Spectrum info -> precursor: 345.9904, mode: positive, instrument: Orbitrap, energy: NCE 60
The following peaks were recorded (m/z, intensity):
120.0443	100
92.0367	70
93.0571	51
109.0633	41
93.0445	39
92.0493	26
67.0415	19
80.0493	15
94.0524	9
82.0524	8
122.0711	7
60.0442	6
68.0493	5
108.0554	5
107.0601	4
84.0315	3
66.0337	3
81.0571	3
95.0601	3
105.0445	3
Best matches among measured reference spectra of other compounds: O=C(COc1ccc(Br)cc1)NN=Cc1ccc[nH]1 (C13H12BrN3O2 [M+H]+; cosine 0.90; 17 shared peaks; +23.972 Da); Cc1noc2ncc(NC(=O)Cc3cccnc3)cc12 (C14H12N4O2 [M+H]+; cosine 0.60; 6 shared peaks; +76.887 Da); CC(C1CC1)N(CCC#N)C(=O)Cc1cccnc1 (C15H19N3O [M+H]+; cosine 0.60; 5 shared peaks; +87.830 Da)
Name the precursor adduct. [M+H]+
Chemical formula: C13H10Cl3N3O2
Formula, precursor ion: C13H11Cl3N3O2+
Annotate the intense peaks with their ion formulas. 122.0711 C6H8N3+, 109.0633 C5H7N3+, 94.0524 C5H6N2+, 93.0445 C5H5N2+, 92.0367 C5H4N2+, 68.0493 C4H6N+, 67.0415 C4H5N+, 60.0442 C2H6NO+
Superclass/class: Benzenoids > Phenol ethers
Tentative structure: O=C(COc1c(Cl)cc(Cl)cc1Cl)NN=Cc1ccc[nH]1
